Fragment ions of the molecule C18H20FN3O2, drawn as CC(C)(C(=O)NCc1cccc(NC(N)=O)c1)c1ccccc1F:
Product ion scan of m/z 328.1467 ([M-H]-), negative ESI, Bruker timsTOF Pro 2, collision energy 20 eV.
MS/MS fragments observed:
# Major [over 30%]
328.147 [C18H19FN3O2-]	291.116 [C18H15N2O2-]	285.141 [C17H18FN2O-]	265.134 [C17H17N2O-]
# Moderate [5 to 30%]
292.112	160.077 [C10H10NO-]	131.062 [C8H7N2-]
# Minor [up to 5%]
308.139 [C18H18N3O2-]	130.052 [C8H6N2-]
Collision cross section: 178.1
